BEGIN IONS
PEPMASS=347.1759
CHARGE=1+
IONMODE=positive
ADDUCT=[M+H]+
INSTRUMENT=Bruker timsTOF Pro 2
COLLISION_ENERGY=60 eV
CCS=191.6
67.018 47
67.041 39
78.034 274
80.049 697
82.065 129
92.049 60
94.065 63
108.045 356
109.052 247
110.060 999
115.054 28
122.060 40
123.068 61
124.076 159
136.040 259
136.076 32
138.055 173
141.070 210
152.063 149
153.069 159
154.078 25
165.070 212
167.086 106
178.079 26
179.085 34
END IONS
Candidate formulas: C15H27F4O2P (+0.4 ppm), C15H22N8S (-0.5 ppm), C22H22N2O2 (+1.4 ppm), C15H19FN8O (+5.9 ppm); 55 CHNOPSFCl formulas within 10 ppm. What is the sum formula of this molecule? C22H22N2O2. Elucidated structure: Cn1ccc(C(=O)N2CCC(c3cccc4ccccc34)CC2)cc1=O.
